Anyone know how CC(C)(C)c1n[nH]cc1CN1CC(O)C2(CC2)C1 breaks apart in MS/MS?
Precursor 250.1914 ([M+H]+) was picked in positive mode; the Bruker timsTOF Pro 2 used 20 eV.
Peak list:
n	m/z	intensité (%)	attribution
1	250.1918	4	C14H24N3O+
2	137.1078	100	C8H13N2+
3	122.0842	4	C7H10N2+
4	114.0917	28	C6H12NO+
5	96.0813	7	C6H10N+
